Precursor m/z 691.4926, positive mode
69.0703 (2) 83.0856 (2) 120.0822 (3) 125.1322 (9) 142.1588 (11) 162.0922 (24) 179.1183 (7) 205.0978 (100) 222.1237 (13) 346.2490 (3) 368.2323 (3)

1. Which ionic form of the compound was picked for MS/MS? [2M+H]+
2. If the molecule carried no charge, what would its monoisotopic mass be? 345.2416
3. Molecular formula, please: C20H31N3O2
4. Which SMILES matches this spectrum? CC(=O)Nc1ccc(CCNC(=O)NC2CCC(C)(C)CC2C)cc1
5. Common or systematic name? N-[4-(2-{[(2,4,4-trimethylcyclohexyl)carbamoyl]amino}ethyl)phenyl]acetamide
6. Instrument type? Bruker timsTOF Pro 2
7. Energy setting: 60 eV
8. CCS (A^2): 268.1
